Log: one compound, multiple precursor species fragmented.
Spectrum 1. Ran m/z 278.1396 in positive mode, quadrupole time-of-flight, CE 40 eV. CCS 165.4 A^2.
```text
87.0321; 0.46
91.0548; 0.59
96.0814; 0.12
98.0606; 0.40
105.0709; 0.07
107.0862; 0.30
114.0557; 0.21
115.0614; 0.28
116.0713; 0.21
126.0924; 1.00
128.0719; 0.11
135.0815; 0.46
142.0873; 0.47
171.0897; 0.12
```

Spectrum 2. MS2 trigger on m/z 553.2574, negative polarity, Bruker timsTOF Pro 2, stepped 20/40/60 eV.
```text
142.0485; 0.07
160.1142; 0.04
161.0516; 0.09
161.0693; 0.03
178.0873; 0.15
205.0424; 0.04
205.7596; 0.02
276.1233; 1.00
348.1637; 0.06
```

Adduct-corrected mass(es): 277.1323 from 278.1396 as [M+H]+, 277.1323 from 553.2574 as [2M-H]-.
1. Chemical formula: C15H19NO4
2. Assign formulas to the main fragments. from the [M+H]+ precursor, 142.0873 C7H12NO2+, 135.0815 C9H11O+, 126.0924 C7H12NO+, 91.0548 C7H7+, 87.0321 C3H5NO2+
3. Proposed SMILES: Cc1ccc(OC(C)C(=O)N2CCC(C(=O)O)C2)cc1
